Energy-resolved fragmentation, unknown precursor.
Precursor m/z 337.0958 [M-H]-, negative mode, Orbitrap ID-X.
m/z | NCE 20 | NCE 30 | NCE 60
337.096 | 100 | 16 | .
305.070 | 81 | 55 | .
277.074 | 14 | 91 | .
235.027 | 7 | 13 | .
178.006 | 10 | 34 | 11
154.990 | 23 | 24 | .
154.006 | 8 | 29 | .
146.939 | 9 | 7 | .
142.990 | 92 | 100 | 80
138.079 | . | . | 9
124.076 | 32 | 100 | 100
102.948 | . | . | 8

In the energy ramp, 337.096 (C16H18ClN2O4-) starts as the base peak and 124.076 (C7H10NO-) ends as it.
Fragments	305.070 C15H14ClN2O3-; 277.074 C14H14ClN2O2-; 235.027 C11H8ClN2O2-; 178.006 C9H5ClNO-; 154.006 C7H5ClNO-; 124.076 C7H10NO-
Formula	C16H19ClN2O4
Smiles	COC(=O)C1=NN(C(=O)c2cccc(Cl)c2)C(O)(C(C)(C)C)C1
